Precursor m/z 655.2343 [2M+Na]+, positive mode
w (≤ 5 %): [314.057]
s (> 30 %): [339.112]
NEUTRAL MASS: 316.1223
FORMULA: C17H17FN2O3
FRAGMENTS: 339.112 C17H17FN2NaO3+
INSTRUMENT: Bruker timsTOF Pro 2
COLLISION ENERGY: 20/40/60 eV combined
CCS: 249.6
